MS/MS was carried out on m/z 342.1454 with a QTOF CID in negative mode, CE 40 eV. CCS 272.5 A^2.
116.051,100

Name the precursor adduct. [M-H]-. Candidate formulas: C18H21N3O4 (-1.5 ppm), C14H31ClNO2PS (+7.3 ppm), C11H21ClF3N7 (+8.1 ppm), C12H23F2N3O6 (-8.2 ppm); 51 CHNOPSFCl formulas within 10 ppm. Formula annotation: C18H21N3O4. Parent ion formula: C18H20N3O4-. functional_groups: carboxylic acid; amide; benzene ring; pyrrolidine; pyrazole. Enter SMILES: CCOCC1CCN(C(=O)c2cc(C(=O)O)n(-c3ccccc3)n2)C1.
